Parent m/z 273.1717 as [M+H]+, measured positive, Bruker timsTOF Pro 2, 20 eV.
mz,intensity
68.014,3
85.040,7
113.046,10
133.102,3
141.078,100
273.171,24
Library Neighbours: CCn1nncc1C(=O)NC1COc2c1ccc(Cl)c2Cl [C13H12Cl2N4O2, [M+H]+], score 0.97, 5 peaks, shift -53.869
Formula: C15H20N4O
Precursor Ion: C15H21N4O+
Groups: amide; benzene ring
Smiles: CCn1nncc1C(=O)NC(C)(C)c1cccc(C)c1
Name: 1-ethyl-N-[2-(3-methylphenyl)propan-2-yl]-1H-1,2,3-triazole-5-carboxamide
